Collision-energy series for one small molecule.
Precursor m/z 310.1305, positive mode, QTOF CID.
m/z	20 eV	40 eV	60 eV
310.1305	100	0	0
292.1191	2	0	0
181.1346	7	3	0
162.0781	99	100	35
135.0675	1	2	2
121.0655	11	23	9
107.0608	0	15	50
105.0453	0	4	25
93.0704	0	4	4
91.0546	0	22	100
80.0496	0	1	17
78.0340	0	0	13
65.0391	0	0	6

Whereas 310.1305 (C16H16N5O2+) is the most intense fragment under gentle conditions, 91.0546 (C7H7+) prevails under harsh ones.
1. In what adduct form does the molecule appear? [M+H]+
2. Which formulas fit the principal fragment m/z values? 162.0781 C7H8N5+; 121.0655 C8H9O+; 91.0546 C7H7+; 80.0496 C5H6N+; 78.0340 C5H4N+
3. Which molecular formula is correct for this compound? C16H15N5O2
4. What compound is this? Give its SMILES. COc1ccccc1CC(=O)Nc1nnc(-c2ccccn2)[nH]1
